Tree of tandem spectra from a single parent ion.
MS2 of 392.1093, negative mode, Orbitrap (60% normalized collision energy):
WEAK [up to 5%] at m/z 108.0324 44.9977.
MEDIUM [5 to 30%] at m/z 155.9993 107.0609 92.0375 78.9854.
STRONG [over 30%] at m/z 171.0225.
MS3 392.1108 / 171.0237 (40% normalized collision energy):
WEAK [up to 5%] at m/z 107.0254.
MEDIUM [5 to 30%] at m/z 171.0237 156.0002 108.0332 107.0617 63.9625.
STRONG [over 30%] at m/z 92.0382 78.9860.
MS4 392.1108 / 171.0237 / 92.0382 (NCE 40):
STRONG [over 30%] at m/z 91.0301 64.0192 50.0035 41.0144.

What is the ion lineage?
C15H20F2N3O5S-, minus C9H13F2NO3 gives C6H7N2O2S-, minus CH3O2S gives C5H4N2-
Precursor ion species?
[M+HCOO]-
Suggest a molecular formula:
C14H19F2N3O3S
Which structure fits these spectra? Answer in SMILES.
CS(=O)(=O)c1ccnc(NC(=O)NCCC2CCC(F)(F)C2)c1
